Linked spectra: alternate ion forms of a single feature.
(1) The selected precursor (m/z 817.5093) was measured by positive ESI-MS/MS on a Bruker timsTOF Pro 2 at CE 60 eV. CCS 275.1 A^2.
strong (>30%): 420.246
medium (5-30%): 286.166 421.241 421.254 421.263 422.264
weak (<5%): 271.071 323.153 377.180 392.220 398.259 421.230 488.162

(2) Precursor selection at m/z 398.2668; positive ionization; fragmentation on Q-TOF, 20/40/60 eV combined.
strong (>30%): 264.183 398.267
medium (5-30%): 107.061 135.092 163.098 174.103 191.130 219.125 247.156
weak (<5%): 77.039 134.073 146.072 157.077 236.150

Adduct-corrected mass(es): 397.2600 from 817.5093 as [2M+Na]+, 397.2595 from 398.2668 as [M+H]+.
- Give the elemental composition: C21H31N7O
- Major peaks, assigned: from the [M+H]+ precursor, 264.183 C13H22N5O+; 247.156 C13H19N4O+; 163.098 C8H11N4+; 135.092 C8H11N2+; 107.061 C6H7N2+
- Annotated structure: Cc1nc(C(=O)N(C)C)nc(N2CCC(NCc3cc(C4CCC4)[nH]n3)C2)c1C
